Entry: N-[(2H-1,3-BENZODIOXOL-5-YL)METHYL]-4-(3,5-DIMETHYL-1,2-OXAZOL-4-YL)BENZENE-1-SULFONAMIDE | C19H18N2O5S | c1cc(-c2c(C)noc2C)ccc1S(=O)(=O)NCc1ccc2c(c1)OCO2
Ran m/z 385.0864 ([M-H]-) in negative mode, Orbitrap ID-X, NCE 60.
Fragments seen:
63.963 (35), 64.970 (100), 91.019 (37), 93.035 (29), 109.030 (11), 118.030 (10), 118.067 (13), 119.051 (6), 121.030 (11), 129.059 (6), 130.067 (31), 157.054 (7), 171.069 (32), 172.077 (30), 174.056 (12), 185.072 (13), 186.080 (6), 195.013 (8), 210.023 (6), 305.094 (24)
